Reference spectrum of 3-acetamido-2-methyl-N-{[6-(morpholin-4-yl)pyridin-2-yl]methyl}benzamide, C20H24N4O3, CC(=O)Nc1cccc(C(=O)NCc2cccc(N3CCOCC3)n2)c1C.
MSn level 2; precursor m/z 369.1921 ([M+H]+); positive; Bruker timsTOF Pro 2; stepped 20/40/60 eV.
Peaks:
[77.040,4.4] [C6H5+]
[79.055,4.5]
[106.066,19.0] [C7H8N+]
[134.061,28.5] [C8H8NO+]
[148.077,15.1] [C9H10NO+]
[176.072,64.0] [C10H10NO2+]
[369.193,100.0] [C20H25N4O3+]
Collision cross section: 193.8
